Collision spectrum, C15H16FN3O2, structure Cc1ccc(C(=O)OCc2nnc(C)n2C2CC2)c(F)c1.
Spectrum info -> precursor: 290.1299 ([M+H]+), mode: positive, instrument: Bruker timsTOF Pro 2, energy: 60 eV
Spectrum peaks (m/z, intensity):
strong (>30%): 83.0295 109.0451 [C7H6F+] 137.0402 [C8H6FO+]
weak (<5%): 78.0343 89.0389 [C7H5+] 136.0869 [C7H10N3+]
CCS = 166.1
